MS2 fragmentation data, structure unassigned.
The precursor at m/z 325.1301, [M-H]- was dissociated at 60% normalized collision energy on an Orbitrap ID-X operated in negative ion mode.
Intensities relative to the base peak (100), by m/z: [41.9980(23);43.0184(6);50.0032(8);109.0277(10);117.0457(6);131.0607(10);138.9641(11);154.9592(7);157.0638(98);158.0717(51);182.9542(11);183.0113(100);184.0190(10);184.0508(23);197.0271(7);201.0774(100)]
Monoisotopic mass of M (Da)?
326.1379
What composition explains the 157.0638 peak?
C9H7N3-
Which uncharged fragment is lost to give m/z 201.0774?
C7H8O2
Any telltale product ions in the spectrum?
41.9980 = cyanate
Formula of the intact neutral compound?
C17H18N4O3
Total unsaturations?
11
Can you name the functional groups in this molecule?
amide; benzene ring; pyrazole
SMILES:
NC(=O)c1ccn(-c2ccc(NC(=O)C3CC4CCC3O4)cc2)n1
